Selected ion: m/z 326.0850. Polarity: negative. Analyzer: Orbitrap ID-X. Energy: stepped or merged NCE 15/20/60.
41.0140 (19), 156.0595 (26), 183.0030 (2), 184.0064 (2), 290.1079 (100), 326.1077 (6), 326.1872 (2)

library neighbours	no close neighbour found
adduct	[M+Cl]-
formula	C13H17N5OS
precursor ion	C13H17ClN5OS-
neutral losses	ClH (hydrogen chloride) to 290.1079
groups	urea; pyridine
smiles	CC(C)(C)c1nsc(NC(=O)NCc2cccnc2)n1
name	3-(3-tert-butyl-1,2,4-thiadiazol-5-yl)-1-[(pyridin-3-yl)methyl]urea
